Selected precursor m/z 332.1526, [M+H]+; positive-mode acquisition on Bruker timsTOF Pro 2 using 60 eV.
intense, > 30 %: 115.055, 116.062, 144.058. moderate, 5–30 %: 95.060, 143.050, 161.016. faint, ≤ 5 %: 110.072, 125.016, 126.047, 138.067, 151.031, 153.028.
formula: C18H22ClN3O
smiles: Cc1nn(C(C)C)c(C)c1NC(=O)C1CC1c1ccc(Cl)cc1
